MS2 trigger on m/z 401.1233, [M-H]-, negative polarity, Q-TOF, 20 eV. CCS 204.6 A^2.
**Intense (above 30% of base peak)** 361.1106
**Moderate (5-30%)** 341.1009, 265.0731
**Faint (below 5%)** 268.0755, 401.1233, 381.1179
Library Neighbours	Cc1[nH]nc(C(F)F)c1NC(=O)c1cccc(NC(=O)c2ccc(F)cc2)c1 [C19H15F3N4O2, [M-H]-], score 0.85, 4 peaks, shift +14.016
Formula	C20H17F3N4O2
Fragments	361.1106 C20H14FN4O2-; 341.1009 C18H12F3N4-; 265.0731 C14H9N4O2-
Groups	amide, benzene ring, pyrazole, aryl fluoride
Smiles	c1ccc(C(=O)Nc2cc(C(=O)Nc3c(C(F)F)n[nH]c3C)ccc2C)c(F)c1
